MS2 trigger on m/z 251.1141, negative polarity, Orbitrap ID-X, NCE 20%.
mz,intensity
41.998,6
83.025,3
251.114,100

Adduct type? [M-H]-. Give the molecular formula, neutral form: C11H16N4O3. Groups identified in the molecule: amide; lactam. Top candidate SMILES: O=C1CC(C(=O)NCCCN2CCCC2=O)=NN1.
